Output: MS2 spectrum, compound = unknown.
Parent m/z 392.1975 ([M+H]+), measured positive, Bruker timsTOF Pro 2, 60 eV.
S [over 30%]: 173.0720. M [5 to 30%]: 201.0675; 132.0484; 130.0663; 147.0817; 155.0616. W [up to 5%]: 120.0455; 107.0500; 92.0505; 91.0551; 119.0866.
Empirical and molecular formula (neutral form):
C23H25N3O3
Suggested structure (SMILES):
CCOc1ccc(C2CCCN2C(=O)CCc2nc3ccccc3c(=O)[nH]2)cc1
